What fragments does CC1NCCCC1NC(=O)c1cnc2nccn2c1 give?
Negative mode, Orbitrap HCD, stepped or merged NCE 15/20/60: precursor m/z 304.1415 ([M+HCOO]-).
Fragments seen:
44.998; 21 | 92.025; 15 | 118.041; 52 "C6H4N3-" | 258.136; 100 "C13H16N5O-"
